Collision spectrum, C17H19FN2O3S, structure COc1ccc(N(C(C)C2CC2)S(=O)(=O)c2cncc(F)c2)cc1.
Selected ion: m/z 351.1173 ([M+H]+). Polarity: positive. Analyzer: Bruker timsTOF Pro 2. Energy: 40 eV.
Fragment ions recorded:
97.0323 7
108.0448 7
122.0604 100 C7H8NO+
134.0600 6
136.0761 19
146.0071 5
149.0836 6 C9H11NO+
188.0752 16
190.1231 8 C12H16NO+
204.0697 7
219.0936 6
CCS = 181.3
